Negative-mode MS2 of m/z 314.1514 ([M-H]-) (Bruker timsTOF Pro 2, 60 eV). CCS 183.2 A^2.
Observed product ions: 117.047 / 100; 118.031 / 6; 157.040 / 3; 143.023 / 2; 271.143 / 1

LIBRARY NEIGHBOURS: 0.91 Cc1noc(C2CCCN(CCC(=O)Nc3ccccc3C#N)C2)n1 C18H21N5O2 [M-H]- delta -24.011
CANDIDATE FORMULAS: C17H21N3O3 (+1.2 ppm), C10H18FN9O2 (+6.1 ppm), C10H26N3O6P (+8.7 ppm); 34 CHNOPSFCl formulas within 10 ppm
FORMULA: C17H21N3O3
GROUPS: amide; benzene ring
NAME: 2-[(3-methylcyclohexyl)oxy]-N-[3-(1,3,4-oxadiazol-2-yl)phenyl]acetamide
SMILES: CC1CCCC(OCC(=O)Nc2cccc(-c3nnco3)c2)C1
